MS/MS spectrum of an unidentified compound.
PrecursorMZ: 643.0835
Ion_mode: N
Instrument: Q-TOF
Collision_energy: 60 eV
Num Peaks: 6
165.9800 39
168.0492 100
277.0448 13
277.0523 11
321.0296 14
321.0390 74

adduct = [2M-H]-
formula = C14H14N2O3S2
rdbe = 9
groups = carboxylic acid; amide; piperidine; thiophene; thiazole
smiles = O=C(O)C1CCN(C(=O)c2csc(-c3cccs3)n2)CC1
